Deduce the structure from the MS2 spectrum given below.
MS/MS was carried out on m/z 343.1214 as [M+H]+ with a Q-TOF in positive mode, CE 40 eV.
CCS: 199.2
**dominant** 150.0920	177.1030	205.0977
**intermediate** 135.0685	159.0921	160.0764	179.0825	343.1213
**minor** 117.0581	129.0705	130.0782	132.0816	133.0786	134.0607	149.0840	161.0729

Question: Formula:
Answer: C19H19ClN2O2
Question: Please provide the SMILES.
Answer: O=c1cc(C(=O)NC2CC(c3ccc(Cl)cc3)C2)cc(C2CC2)[nH]1
